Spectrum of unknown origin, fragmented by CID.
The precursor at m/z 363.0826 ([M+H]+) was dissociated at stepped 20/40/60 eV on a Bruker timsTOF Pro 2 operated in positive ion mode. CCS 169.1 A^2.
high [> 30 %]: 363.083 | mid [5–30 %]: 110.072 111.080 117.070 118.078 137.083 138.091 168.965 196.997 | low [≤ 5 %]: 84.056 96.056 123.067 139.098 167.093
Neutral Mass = 362.0742
Precursor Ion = C16H20BrN4O+
Fragments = 196.997 C9H10Br+, 118.078 C9H10+, 111.080 C7H11O+
Formula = C16H19BrN4O
Rdbe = 9
Groups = amide, benzene ring, aryl bromide
Smiles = Cc1nc2n(n1)CCN(C(=O)C(C)(C)c1cccc(Br)c1)C2
